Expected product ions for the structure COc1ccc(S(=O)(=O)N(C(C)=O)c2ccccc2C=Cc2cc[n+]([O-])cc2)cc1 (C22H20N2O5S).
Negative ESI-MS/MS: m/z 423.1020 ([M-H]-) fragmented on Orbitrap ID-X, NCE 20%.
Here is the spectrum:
No. ProductMz height
1 171.0122 0.26
2 181.0774 0.02
3 187.0072 0.03
4 209.0721 0.04
5 223.0873 0.02
6 238.0830 0.04
7 251.0822 0.22
8 354.0789 0.06
9 381.0903 1.00
10 423.0992 0.06
